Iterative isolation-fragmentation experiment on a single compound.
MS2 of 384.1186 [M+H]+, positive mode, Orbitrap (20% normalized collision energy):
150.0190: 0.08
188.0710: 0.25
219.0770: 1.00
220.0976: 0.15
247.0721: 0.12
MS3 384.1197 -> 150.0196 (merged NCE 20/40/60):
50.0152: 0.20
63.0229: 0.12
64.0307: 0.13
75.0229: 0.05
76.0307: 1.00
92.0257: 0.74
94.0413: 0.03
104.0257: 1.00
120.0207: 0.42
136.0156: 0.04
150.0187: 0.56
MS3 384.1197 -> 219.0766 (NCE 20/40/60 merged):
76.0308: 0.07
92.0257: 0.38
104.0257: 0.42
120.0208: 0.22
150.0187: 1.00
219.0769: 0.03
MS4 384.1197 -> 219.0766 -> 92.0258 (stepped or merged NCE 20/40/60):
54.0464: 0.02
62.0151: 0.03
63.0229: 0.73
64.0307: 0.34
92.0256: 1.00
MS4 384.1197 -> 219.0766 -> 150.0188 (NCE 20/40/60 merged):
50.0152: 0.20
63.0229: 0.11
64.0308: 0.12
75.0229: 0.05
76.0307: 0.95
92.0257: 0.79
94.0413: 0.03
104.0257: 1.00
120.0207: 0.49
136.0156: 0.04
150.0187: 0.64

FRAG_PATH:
C19H18N3O6+ -(C12H14N2O3)-> C7H4NO3+
C19H18N3O6+ -(C8H7NO3)-> C11H11N2O3+ -(C5H7N2O2)-> C6H4O+
C19H18N3O6+ -(C8H7NO3)-> C11H11N2O3+ -(C4H7N)-> C7H4NO3+
{"formula": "C19H17N3O6", "class": "Benzenoids > Benzene and substituted derivatives > Benzoic acids and derivatives", "name": "2-[[1-(4-nitrobenzoyl)pyrrolidine-2-carbonyl]amino]benzoic acid", "smiles": "N(C(=O)C1CCCN1C(=O)c1ccc([N+](=O)[O-])cc1)c1ccccc1C(=O)O"}
